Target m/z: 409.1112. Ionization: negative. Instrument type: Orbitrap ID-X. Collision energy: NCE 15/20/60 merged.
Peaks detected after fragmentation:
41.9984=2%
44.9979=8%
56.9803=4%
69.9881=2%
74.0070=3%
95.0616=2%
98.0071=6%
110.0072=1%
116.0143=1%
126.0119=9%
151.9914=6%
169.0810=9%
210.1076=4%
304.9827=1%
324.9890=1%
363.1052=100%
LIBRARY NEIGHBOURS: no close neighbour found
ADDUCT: [M+HCOO]-
NEUTRAL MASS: 364.1125
FORMULA: C17H21ClN4OS
NEUTRAL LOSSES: CH2O2 (formic acid from the adduct) to 363.1052
SMILES: Cc1nc(CN2CCCN(C(=O)Nc3cccc(Cl)c3)CC2)cs1
